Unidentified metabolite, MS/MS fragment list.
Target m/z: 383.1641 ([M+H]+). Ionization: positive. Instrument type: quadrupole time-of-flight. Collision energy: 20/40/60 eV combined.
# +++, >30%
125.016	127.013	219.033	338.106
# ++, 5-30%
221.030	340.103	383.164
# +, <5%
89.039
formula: C21H23ClN4O
smiles: CN(C)C(CNC(=O)c1cnn(Cc2ccccc2Cl)c1)c1ccccc1
